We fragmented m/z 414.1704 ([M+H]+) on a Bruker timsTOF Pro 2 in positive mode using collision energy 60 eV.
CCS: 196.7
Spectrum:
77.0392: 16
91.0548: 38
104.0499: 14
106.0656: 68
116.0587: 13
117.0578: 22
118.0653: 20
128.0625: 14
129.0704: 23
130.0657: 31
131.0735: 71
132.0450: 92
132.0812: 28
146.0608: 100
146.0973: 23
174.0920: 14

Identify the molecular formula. C21H24ClN5O2. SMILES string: C(=O)(Nc1cccc(CNC(=O)c2nc(N3CCCCC3)ncc2Cl)c1)C1CC1. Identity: 5-chloro-N-[(3-cyclopropaneamidophenyl)methyl]-2-(piperidin-1-yl)pyrimidine-4-carboxamide.
